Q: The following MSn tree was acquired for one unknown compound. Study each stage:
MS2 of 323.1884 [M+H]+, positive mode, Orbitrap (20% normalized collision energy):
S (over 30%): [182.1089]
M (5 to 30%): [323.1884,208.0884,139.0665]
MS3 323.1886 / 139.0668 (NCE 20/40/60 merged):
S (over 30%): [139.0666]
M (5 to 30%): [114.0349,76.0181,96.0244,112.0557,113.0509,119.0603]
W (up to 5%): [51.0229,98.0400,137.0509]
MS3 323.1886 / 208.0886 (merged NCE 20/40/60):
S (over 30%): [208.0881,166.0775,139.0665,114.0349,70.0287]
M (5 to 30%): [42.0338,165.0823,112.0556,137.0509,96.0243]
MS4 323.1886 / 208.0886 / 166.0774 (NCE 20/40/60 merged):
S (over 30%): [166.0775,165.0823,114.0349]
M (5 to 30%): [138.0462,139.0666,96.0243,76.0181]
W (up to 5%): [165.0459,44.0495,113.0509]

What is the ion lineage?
C16H24FN4O2+, minus C9H16N2O2 gives C7H8FN2+
C16H24FN4O2+, minus C6H13NO gives C10H11FN3O+, minus C2H2O gives C8H9FN3+
Formula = C16H23FN4O2
Smiles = CC1(CNC(=O)N2CCN(c3ncccc3F)CC2)CCOC1
